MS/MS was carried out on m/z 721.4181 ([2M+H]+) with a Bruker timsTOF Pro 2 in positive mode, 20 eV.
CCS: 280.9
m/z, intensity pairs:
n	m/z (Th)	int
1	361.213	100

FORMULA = C20H28N2O4
